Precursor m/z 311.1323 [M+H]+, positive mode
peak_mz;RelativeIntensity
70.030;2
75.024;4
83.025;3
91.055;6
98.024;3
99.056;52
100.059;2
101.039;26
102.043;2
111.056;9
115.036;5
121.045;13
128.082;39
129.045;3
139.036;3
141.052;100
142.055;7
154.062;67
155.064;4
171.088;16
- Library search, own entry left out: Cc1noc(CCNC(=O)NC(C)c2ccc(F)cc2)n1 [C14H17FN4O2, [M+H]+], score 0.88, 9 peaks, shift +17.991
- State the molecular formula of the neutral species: C14H16F2N4O2
- Structure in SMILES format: Cc1noc(CCNC(=O)NC(C)c2ccc(F)c(F)c2)n1
- MS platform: Bruker timsTOF Pro 2
- Which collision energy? stepped 20/40/60 eV
- CCS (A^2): 169.5
